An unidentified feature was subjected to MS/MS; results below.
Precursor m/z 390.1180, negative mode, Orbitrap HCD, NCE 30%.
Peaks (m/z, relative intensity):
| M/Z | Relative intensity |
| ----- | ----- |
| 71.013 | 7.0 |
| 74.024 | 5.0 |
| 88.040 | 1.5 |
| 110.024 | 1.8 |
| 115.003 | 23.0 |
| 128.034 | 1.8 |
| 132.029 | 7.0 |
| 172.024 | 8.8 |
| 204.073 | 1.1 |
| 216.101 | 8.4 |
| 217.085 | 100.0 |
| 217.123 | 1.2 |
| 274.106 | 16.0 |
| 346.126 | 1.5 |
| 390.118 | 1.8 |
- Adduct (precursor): [M-H]-
- Formula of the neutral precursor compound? C19H21NO8
- What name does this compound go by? EiM07-16913
- SMILES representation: o1c(=O)cc(CCC)c2ccc(OCC(=O)NC(CC(=O)O)C(=O)O)c(C)c12
